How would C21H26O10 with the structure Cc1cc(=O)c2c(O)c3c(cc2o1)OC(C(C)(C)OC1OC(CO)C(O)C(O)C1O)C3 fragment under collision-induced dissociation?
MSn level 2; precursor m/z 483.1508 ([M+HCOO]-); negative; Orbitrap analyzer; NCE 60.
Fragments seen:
+++, > 30 %:
44.9979 [CHO2-] / 59.0136 [C2H3O2-] / 71.0136 [C3H3O2-] / 257.0804 [C15H13O4-]
++, 5–30 %:
85.0292 [C4H5O2-] / 217.0495 [C12H9O4-] / 239.0701 [C15H11O3-] / 275.0909 [C15H15O5-]
